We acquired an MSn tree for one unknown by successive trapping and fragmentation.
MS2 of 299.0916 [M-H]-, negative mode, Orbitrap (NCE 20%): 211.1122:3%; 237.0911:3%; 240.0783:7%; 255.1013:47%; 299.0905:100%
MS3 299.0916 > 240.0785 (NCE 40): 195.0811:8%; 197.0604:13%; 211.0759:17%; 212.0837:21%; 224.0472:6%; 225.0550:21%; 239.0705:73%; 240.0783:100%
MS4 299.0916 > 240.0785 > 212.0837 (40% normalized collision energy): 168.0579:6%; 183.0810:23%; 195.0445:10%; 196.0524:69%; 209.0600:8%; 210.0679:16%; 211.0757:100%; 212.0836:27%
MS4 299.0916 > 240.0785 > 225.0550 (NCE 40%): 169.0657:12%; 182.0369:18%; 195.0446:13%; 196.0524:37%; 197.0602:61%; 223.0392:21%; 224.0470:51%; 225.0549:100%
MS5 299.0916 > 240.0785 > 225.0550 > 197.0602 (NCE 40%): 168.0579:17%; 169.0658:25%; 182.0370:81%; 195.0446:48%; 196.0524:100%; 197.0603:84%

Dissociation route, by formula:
C17H15O5- -(C2H3O2)-> C15H12O3- -(CO)-> C14H12O2-
C17H15O5- -(C2H3O2)-> C15H12O3- -(CH3)-> C14H9O3- -(CO)-> C13H9O2-
What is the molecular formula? C17H16O5
Can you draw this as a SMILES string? Cc1cc(O)c(C)c2c1Oc1c(C)c(O)cc(C)c1C(=O)O2
